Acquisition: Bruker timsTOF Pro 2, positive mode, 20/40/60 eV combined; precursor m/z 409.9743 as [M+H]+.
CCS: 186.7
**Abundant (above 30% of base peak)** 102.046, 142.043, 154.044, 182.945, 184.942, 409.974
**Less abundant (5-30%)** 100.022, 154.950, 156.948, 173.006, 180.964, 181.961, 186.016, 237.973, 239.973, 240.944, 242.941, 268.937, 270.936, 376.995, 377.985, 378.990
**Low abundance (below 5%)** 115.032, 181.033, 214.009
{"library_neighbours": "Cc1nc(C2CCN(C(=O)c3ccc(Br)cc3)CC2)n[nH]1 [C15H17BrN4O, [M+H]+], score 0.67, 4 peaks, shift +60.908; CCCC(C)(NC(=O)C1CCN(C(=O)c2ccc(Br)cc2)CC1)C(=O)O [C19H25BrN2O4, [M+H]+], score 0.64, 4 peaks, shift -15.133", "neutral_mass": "408.9667", "formula": "C14H12BrN5OS2", "precursor_ion": "C14H13BrN5OS2+", "name": "5-({[5-(2-bromophenyl)-1,3,4-oxadiazol-2-yl]methyl}sulfanyl)-N-cyclopropyl-1,3,4-thiadiazol-2-amine", "smiles": "Brc1ccccc1-c1nnc(CSc2nnc(NC3CC3)s2)o1"}
